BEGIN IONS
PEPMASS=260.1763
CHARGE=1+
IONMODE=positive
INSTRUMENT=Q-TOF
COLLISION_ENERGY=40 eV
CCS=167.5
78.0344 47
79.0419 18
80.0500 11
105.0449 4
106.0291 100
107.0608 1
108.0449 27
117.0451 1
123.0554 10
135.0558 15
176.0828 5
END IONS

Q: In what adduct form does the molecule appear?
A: [M+H]+
Q: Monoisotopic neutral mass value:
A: 259.1685
Q: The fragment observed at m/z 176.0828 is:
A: C9H10N3O+
Q: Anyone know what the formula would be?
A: C15H21N3O
Q: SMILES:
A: CCC(CC)CN(CCC#N)C(=O)c1cccnc1
